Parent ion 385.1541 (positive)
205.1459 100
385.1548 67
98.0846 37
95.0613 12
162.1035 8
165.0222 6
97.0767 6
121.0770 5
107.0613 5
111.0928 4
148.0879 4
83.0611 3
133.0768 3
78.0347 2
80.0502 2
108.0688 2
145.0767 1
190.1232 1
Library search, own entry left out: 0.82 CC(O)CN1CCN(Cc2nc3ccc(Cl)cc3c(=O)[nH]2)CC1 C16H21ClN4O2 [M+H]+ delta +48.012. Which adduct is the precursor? [M+H]+. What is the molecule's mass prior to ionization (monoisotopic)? 384.1465. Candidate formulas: C16H30ClO6P (-0.1 ppm), C19H21ClN6O (+0.7 ppm), C18H21N6O2P (+1.2 ppm), C21H21FN2O4 (-4.5 ppm), C15H27Cl2FN4O2 (-7.0 ppm); 117 CHNOPSFCl formulas within 10 ppm. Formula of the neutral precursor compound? C19H21ClN6O. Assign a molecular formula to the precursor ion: C19H22ClN6O+. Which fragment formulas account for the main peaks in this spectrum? 165.0222 C8H6ClN2+, 98.0846 C5H10N2+, 95.0613 C5H7N2+. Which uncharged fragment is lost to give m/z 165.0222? C11H16N4O. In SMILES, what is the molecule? Nc1cc(CN2CCN(Cc3nc(-c4ccc(Cl)cc4)no3)CC2)ccn1. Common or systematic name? 4-[(4-{[3-(4-chlorophenyl)-1,2,4-oxadiazol-5-yl]methyl}piperazin-1-yl)methyl]pyridin-2-amine. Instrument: Bruker timsTOF Pro 2. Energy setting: 20/40/60 eV combined. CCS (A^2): 199.2.
